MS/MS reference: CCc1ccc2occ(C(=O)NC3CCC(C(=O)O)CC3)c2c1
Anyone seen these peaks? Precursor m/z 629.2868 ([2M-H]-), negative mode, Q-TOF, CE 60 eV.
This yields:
314.140/100(C18H20NO4-) 188.072/21(C11H10NO2-) 168.067/9(C8H10NO3-) 145.065/48(C10H9O-) 130.041/3(C9H6O-) 125.061/25(C7H9O2-)
Ion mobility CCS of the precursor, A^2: 270.8
